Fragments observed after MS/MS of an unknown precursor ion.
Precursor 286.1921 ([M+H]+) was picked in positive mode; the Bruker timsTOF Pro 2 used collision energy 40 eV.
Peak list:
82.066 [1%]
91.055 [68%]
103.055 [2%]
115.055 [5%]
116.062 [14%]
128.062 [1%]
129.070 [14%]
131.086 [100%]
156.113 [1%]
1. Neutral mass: 285.1841
2. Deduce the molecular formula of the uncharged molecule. C17H23N3O
3. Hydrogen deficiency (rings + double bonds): 8
4. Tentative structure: CC(=Cc1ccccc1)CN1CCC2C(C1)NC(=O)N2C
